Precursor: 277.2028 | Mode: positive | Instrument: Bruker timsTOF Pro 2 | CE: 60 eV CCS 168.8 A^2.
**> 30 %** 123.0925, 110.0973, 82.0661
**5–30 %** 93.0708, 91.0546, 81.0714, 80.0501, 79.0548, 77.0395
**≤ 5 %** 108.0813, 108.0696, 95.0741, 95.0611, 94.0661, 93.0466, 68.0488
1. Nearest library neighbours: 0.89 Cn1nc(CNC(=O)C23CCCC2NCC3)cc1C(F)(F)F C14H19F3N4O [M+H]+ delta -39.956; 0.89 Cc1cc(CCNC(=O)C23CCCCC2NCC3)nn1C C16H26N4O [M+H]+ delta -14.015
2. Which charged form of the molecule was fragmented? [M+H]+
3. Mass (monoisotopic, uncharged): 276.1950
4. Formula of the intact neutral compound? C15H24N4O
5. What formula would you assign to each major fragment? 123.0925 C7H11N2+, 110.0973 C7H12N+, 82.0661 C5H8N+, 80.0501 C5H6N+, 77.0395 C6H5+
6. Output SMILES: C1CNC2CCCC12C(=O)NCCc1cc(C)n(C)n1
